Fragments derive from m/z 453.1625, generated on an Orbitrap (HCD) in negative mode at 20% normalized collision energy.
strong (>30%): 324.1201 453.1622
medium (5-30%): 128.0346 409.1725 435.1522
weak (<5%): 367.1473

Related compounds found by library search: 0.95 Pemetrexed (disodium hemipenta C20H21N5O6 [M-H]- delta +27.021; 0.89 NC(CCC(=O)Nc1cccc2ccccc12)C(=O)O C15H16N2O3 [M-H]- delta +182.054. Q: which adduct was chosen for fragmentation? [M-H]-. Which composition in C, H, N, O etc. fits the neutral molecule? C20H22N8O5. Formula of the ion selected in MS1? C20H21N8O5-. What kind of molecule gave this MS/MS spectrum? Carboxylic acids and derivatives / Amino acids, peptides, and analogues. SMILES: CN(Cc1cnc2nc(N)nc(N)c2n1)c1ccc(C(=O)NC(CCC(=O)O)C(=O)O)cc1. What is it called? methotrexate.
